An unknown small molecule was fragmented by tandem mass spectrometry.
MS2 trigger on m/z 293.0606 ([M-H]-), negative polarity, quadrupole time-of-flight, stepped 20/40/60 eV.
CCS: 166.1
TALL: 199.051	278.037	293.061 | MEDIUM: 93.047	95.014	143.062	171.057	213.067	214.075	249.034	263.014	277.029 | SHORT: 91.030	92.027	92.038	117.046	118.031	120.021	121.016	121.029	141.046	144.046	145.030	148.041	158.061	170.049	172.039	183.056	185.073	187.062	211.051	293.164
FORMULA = C13H14N2O4S
SMILES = COc1ccc(S(=O)(=O)Nc2cccnc2)cc1OC
NAME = 3,4-dimethoxy-N-(pyridin-3-yl)benzene-1-sulfonamide
